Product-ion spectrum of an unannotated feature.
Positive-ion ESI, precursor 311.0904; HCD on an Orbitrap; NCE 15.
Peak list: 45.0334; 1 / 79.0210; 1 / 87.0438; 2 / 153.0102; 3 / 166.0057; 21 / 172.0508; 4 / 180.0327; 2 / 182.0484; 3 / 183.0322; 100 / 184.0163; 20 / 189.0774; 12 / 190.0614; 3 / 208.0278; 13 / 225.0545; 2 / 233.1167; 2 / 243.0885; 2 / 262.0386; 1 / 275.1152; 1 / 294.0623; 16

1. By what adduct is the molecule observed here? [M+H]+
2. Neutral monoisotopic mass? 310.0833
3. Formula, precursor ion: C13H16ClN4O3+
4. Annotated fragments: 208.0278 C9H7ClN3O+; 189.0774 C9H9N4O+; 183.0322 C8H8ClN2O+; 172.0508 C9H6N3O+; 166.0057 C8H5ClNO+
5. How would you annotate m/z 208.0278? C9H7ClN3O+
6. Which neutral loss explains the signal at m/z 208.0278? C4H9NO2
7. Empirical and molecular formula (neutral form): C13H15ClN4O3
8. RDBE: 8
9. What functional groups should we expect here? amide; methoxy; aniline nitrogen; benzene ring; aryl chloride
10. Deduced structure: COCCc1nc(CNc2ccc(Cl)cc2C(N)=O)no1
